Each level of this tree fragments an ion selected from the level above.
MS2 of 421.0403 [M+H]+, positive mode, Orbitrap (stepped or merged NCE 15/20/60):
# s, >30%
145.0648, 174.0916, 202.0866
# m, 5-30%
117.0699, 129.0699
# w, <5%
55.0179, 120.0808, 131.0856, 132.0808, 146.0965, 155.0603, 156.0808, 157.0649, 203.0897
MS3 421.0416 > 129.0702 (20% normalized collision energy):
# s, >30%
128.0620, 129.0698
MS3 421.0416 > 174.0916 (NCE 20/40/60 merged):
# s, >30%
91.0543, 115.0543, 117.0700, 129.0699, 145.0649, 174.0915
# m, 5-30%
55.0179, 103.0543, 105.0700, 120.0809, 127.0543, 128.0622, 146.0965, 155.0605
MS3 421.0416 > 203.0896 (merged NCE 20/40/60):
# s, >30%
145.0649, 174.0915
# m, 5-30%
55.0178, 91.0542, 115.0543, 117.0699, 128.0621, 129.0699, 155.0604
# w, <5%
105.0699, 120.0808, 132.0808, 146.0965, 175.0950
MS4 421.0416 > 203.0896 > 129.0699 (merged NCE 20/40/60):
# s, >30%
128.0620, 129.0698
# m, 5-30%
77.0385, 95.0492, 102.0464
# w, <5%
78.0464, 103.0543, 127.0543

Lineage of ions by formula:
C18H18IN2O2+ -(C8H9IN2O2)-> C10H9+
C18H18IN2O2+ -(C7H6INO)-> C11H12NO+
Molecular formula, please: C18H17IN2O2
So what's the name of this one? N-(2-iodophenyl)-2-(2-oxo-4-phenyl-1-pyrrolidinyl)acetamide
What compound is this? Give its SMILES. O=C(CN1CC(c2ccccc2)CC1=O)Nc1ccccc1I
